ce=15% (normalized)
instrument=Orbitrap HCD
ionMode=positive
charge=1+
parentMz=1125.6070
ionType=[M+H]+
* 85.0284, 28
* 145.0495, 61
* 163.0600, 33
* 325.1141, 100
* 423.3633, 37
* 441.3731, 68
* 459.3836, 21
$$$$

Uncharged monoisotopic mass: 1124.5979
Formula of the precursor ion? C54H93O24+
Dominant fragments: 325.1141 C12H21O10+, 163.0600 C6H11O5+, 145.0495 C6H9O4+, 85.0284 C4H5O2+
Note: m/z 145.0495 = C6H9O4+
What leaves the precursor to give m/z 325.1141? C42H72O14
Empirical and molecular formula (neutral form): C54H92O24
RDBE: 9
What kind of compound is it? Steroids and steroid derivatives / Steroidal glycosides
Which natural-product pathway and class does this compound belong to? Terpenoids; Triterpenoids
Notes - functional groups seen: alcohol; glycoside; steroid-type tetracycle
Annotation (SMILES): CC(CCC(OC1OC(COC2OC(CO)C(O)C(O)C2O)C(O)C(O)C1O)C(C)(C)O)C1CCC2(C)C3CC=C4C(CCC(OC5OC(COC6OC(CO)C(O)C(O)C6O)C(O)C(O)C5O)C4(C)C)C3(C)C(O)CC12C
Annotated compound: Mogroside IV-A
Organisms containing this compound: Siraitia grosvenorii
